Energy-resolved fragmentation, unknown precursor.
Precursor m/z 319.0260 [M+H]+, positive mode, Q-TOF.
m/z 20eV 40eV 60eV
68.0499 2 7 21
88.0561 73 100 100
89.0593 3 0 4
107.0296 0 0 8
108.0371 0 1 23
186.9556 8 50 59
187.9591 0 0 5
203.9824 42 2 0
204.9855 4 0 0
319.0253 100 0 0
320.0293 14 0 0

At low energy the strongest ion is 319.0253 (C12H14BrF2N2O+), but at high energy 88.0561 (C4H7FN+) outgrows it.
fragments: 203.9824 C7H8BrFN+, 186.9556 C7H5BrF+, 108.0371 C7H5F+, 88.0561 C4H7FN+, 68.0499 C4H6N+
formula: C12H13BrF2N2O
smiles: O=C(NCc1cc(F)ccc1Br)C1CC(F)CN1
